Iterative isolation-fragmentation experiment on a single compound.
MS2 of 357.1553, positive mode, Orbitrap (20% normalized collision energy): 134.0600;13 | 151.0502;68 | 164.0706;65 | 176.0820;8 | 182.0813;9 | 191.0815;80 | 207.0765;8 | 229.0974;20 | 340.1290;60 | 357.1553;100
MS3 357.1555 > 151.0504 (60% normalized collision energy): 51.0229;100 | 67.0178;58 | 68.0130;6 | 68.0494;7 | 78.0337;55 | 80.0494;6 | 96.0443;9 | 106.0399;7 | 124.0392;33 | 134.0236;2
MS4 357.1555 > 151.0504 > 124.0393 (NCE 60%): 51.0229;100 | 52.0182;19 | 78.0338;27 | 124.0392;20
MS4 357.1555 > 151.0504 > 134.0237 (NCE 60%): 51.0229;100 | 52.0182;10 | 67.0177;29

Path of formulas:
C18H21N4O4+ -(C11H14N2O2)-> C7H7N2O2+ -(CHN)-> C6H6NO2+
C18H21N4O4+ -(C11H14N2O2)-> C7H7N2O2+ -(H3N)-> C7H4NO2+
ADDUCT	[M+H]+
FORMULA	C18H20N4O4
SMILES	CC(C)c1cc(C(=O)N2CC3CC2C3c2ocnc2C(N)=O)cc(=O)[nH]1
